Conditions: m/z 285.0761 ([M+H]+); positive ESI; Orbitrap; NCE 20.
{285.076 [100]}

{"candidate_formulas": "C8H14ClFN4O4 (+0.2 ppm), C16H12O5 (+1.2 ppm), C9H18ClN2O4P (-1.6 ppm), C8H13F5O5 (+1.8 ppm); 20 CHNOPSFCl formulas within 5 ppm", "formula": "C16H12O5", "precursor_ion": "C16H13O5+"}
